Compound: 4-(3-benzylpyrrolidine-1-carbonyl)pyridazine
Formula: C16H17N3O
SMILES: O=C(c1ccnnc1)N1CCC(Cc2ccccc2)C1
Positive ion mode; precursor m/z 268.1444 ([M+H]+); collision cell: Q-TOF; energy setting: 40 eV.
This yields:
68.0499 ... 11 (C4H6N+), 81.0448 ... 9 (C4H5N2+), 82.0290 ... 30 (C4H4NO+), 91.0544 ... 43 (C7H7+), 95.0604 ... 2, 109.0400 ... 100 (C5H5N2O+), 115.0549 ... 4 (C9H7+), 117.0699 ... 9 (C9H9+), 121.0759 ... 3, 122.0840 ... 3, 128.0619 ... 8 (C10H8+), 130.0769 ... 2 (C10H10+), 131.0856 ... 6 (C10H11+), 136.0511 ... 3 (C6H6N3O+), 143.0859 ... 18 (C11H11+), 145.1018 ... 3 (C11H13+), 160.1124 ... 24 (C11H14N+), 213.1388 ... 3
